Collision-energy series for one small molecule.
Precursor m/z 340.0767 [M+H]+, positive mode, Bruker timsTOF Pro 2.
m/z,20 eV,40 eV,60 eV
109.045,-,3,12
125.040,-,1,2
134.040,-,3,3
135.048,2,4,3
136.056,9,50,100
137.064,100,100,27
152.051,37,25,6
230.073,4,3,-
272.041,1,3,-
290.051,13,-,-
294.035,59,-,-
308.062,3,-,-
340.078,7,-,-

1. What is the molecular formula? C14H14FN3O4S
2. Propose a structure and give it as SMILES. CCOC(=O)c1cn[nH]c1S(=O)(=O)N1CCc2c(F)cccc21
3. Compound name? ethyl 5-[(4-fluoro-2,3-dihydro-1H-indol-1-yl)sulfonyl]-1H-pyrazole-4-carboxylate
